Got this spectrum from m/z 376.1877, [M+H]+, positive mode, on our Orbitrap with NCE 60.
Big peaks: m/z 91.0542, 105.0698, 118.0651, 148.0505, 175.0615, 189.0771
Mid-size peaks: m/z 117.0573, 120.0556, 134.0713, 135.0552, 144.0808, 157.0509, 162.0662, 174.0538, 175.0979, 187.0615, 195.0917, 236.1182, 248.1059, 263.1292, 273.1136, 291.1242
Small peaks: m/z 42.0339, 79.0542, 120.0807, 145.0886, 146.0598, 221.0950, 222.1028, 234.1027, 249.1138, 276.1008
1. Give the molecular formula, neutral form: C20H21N7O
2. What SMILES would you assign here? Cn1cc(-c2nn(C)cc2C(=O)NCc2cccc(Cn3cccn3)c2)cn1
